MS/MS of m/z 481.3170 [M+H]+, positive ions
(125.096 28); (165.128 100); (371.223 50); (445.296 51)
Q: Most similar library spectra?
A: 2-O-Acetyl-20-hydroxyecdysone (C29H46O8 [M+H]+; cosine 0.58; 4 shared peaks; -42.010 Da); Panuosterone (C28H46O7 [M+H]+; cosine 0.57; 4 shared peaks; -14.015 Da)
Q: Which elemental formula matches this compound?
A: C27H44O7
Q: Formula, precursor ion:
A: C27H45O7+
Q: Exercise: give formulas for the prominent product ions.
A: 445.296 C27H41O5+; 371.223 C23H31O4+; 165.128 C11H17O+; 125.096 C8H13O+
Q: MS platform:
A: Orbitrap ID-X
Q: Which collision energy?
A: NCE 20%
